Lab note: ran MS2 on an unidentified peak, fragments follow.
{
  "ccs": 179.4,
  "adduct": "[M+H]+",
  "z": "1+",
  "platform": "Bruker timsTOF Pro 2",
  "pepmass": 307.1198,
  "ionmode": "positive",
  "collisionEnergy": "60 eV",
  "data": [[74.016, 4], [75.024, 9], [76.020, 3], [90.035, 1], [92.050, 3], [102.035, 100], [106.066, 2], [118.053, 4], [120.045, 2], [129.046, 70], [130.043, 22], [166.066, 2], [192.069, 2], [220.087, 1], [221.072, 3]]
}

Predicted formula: C17H14N4O2. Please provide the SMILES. CNC(=O)c1cccc(NC(=O)c2cnc3ccccc3n2)c1.
